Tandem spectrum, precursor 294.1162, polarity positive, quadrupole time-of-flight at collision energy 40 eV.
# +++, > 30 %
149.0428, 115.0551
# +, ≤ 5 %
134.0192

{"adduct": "[M+H]+", "formula": "C15H19NO3S", "smiles": "CCN(CCC(=O)O)C(=O)C1SCCc2ccccc21"}
